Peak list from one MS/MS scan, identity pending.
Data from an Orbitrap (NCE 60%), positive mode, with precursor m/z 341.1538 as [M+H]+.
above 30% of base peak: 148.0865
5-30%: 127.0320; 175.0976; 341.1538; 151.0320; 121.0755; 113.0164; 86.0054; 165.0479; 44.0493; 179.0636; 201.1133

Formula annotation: C17H20N6S
Candidate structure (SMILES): Cc1cc(N2CC3CN(c4nccs4)CC3C2)n2nc(C)cc2n1
Identify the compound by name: 2-(5-{2,5-dimethylpyrazolo[1,5-a]pyrimidin-7-yl}-octahydropyrrolo[3,4-c]pyrrol-2-yl)-1,3-thiazole
